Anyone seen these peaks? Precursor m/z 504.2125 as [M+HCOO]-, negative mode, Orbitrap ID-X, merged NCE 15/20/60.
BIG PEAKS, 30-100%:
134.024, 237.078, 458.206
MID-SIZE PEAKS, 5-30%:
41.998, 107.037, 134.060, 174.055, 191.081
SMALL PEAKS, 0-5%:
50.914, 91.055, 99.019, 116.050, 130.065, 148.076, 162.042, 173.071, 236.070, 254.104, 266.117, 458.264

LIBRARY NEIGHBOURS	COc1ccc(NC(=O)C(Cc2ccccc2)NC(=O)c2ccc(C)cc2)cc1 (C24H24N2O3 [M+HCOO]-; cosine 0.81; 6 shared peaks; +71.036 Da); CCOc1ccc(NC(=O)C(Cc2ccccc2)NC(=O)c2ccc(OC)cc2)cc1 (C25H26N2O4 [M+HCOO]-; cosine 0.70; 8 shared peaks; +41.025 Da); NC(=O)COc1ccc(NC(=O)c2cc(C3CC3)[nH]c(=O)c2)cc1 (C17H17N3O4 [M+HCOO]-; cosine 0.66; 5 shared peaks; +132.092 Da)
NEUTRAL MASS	459.2158
FORMULA	C27H29N3O4
FRAGMENTS	458.206 C27H28N3O4-; 191.081 C10H11N2O2-; 174.055 C10H8NO2-; 134.024 C7H4NO2-; 107.037 C6H5NO-
NEUTRAL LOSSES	CH2O2 (formic acid from the adduct) to 458.206
DIAGNOSTIC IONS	41.998 = cyanate
SMILES	c1cc(C)ccc1C(=O)NCC(=O)NC(Cc1ccccc1)C(=O)Nc1ccc(OCC)cc1
